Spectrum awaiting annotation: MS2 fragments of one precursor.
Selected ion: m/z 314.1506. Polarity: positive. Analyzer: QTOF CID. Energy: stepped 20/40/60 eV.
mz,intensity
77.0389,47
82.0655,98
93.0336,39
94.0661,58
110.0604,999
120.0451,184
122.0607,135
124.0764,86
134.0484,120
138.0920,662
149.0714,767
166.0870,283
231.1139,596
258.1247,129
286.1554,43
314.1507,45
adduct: [M+H]+
neutral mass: 313.1426
formula: C17H19N3O3
rdbe: 10
groups: methoxy; benzene ring
smiles: CCc1noc(CC)c1Cc1nc(-c2ccccc2OC)no1
